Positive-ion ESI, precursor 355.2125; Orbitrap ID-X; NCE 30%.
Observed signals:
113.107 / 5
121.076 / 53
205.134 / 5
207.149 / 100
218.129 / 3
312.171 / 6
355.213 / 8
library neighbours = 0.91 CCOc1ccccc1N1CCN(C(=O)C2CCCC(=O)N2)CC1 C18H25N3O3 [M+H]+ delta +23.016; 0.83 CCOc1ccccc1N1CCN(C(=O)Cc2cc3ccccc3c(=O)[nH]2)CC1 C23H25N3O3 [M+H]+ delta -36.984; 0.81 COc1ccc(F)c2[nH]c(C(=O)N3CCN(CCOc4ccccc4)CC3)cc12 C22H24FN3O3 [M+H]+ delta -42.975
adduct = [M+H]+
neutral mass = 354.2056
formula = C20H26N4O2
fragments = 312.171 C18H22N3O2+, 207.149 C12H19N2O+, 121.076 C7H9N2+
smiles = O=C(C1CCc2[nH]ncc2C1)N1CCN(CCOc2ccccc2)CC1
